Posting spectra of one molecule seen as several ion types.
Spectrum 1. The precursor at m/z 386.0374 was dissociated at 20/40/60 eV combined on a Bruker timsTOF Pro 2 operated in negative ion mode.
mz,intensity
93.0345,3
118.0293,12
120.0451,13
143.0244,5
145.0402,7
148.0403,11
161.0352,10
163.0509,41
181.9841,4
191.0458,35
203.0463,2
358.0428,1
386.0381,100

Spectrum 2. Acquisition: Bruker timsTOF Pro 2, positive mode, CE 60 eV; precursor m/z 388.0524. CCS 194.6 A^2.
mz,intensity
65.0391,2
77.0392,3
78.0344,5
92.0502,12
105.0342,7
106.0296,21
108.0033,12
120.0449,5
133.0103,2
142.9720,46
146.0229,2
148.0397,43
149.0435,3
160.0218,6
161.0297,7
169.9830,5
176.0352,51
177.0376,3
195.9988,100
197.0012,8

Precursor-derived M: 387.0447 from 386.0374 as [M-H]-; 387.0451 from 388.0524 as [M+H]+.
Question: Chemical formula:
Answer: C18H14ClN3O3S
Question: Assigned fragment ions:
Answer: from the [M+H]+ precursor, 195.9988 C9H7ClNS+, 176.0352 C9H6NO3+, 148.0397 C8H6NO2+, 106.0296 C6H4NO+, 92.0502 C6H6N+
Question: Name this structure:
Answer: N-[2-(5-chloro-1,3-benzothiazol-2-yl)ethyl]-3-oxo-3,4-dihydro-2H-1,4-benzoxazine-6-carboxamide
Question: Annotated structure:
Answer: O=C1COc2ccc(C(=O)NCCc3nc4cc(Cl)ccc4s3)cc2N1
